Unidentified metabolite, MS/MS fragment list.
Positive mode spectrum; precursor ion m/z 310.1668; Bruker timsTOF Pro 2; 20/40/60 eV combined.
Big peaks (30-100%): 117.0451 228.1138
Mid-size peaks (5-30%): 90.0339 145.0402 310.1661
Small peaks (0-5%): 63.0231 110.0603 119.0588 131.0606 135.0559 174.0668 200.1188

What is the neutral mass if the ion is [M+H]+? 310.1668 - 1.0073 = 309.1595 Da.
10 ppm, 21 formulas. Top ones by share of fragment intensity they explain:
C17H19N5O +1.8 ppm, 99%
C14H20FN5O2 -1.9 ppm, 57%
C15H24N3O2P -3.5 ppm, 57%
C14H23N5OS -9.1 ppm, 57%
C17H19N5O (+1.8 ppm, RDBE 11) gives the best fit to the product ions.
Reading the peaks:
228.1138 C13H14N3O+, loss of C4H6N2
145.0402 C8H5N2O+, loss of C9H15N3
117.0451 C7H5N2+, loss of C10H15N3O
90.0339 C6H4N+, loss of C11H16N4O
Explained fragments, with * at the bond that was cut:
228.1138 *CC1CCCN1C(=O)c1ccc(C#N)c(C)n1
145.0402 *C(=O)c1ccc(C#N)c(C)n1
117.0451 *c1ccc(C#N)c(C)n1
90.0339 *c1ccc(*)c(C)n1
So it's Cc1cnn(CC2CCCN2C(=O)c2ccc(C#N)c(C)n2)c1, which fits C17H19N5O.
